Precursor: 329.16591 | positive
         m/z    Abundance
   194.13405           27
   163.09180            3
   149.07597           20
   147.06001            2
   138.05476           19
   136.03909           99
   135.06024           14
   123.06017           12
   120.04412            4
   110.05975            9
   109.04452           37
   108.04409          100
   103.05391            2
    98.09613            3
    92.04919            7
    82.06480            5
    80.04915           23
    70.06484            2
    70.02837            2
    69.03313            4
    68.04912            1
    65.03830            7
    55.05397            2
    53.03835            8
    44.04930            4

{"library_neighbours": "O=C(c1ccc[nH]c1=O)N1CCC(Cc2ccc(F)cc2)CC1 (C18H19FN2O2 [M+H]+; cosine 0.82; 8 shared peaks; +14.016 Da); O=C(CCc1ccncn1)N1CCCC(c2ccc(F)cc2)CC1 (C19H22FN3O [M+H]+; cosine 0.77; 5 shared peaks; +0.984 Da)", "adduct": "[M+H]+", "neutral_mass": "328.1587", "candidate_formulas": "C19H21FN2O2 (-0.2 ppm), C13H29ClN2O3S (-0.3 ppm), C14H24F4N2S (-3.0 ppm), C22H20N2O (+3.3 ppm); 21 CHNOPSFCl formulas within 5 ppm", "formula": "C19H21FN2O2", "smiles": "Cc1cc(=O)[nH]cc1C(=O)N1CCCC(c2ccc(F)cc2)CC1", "instrument": "Orbitrap ID-X", "collision_energy": "60% (normalized)"}
